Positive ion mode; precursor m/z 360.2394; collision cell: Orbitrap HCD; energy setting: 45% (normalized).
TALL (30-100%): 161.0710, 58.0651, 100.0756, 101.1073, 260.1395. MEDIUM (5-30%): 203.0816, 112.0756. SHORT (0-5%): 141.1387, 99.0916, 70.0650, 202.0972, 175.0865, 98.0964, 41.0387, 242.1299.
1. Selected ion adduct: [M+H]+
2. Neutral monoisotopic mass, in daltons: 359.2321
3. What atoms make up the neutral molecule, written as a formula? C19H29N5O2
4. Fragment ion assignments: 161.0710 C9H9N2O+; 100.0756 C5H10NO+; 58.0651 C3H8N+
5. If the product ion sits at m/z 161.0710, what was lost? C10H21N3O
6. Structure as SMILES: Cc1[nH]c(=O)c(C#N)c(C)c1CCC(=O)NCC(C)N1CCN(C)CC1
